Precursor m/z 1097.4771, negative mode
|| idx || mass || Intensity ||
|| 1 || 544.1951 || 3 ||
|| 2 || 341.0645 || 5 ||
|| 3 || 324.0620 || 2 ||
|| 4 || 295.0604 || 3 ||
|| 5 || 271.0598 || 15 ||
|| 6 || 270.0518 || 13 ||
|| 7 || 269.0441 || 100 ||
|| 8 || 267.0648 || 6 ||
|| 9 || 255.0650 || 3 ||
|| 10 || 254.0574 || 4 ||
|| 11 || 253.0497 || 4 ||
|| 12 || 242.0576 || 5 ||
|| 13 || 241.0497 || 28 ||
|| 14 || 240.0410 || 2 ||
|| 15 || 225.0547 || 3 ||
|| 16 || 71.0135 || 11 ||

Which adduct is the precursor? [M-H]-. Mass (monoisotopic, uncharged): 1098.4883. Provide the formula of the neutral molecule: C53H78O24. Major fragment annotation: 71.0135 C3H3O2-. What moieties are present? ketone; phenol; alcohol; methoxy; glycoside; benzene ring. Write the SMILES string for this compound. COC(C(=O)C(O)C(C)O)C1Cc2cc3cc(OC4CC(OC5CC(O)C(O)C(C)O5)C(OC)C(C)O4)c(C)c(O)c3c(O)c2C(=O)C1OC1CC(OC2CC(OC3CC(C)(O)C(O)C(C)O3)C(O)C(C)O2)C(O)C(C)O1. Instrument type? Orbitrap ID-X. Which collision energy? stepped or merged NCE 20/30/60.
